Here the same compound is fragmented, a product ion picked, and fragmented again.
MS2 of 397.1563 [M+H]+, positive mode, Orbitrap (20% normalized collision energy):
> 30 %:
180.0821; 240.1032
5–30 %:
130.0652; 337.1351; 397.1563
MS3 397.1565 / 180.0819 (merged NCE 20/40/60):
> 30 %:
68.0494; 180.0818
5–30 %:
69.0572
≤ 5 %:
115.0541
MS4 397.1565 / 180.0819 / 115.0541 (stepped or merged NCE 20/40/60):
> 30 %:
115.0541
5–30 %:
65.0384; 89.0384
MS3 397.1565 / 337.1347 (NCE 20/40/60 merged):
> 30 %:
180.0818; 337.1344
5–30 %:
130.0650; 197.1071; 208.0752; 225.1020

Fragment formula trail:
C22H22FN2O4+, minus C12H11NO3 gives C10H11FNO+, minus CH4FNO gives C9H7+
C22H22FN2O4+, minus C2H4O2 gives C20H18FN2O2+
{"formula": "C22H21FN2O4", "smiles": "COC(=O)C1CC(Oc2ccccc2F)CN1C(=O)Cc1c[nH]c2ccccc12"}
